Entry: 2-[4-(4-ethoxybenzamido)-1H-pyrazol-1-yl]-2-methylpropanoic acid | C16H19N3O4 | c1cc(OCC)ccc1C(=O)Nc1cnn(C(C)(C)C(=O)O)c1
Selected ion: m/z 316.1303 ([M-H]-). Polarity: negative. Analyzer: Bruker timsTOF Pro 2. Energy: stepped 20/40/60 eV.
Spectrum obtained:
HIGH, 30-100%:
245.130 / 272.141 [C15H18N3O2-] / 316.131 [C16H18N3O4-]
MID, 5-30%:
81.046 / 92.028 / 93.035 [C6H5O-] / 108.057 [C5H6N3-] / 120.023 / 159.031 / 188.070 / 201.067 [C11H9N2O2-] / 226.062 [C12H8N3O2-] / 228.077 [C12H10N3O2-] / 230.093 [C12H12N3O2-] / 256.109 [C14H14N3O2-]
LOW, 0-5%:
164.072 [C9H10NO2-]
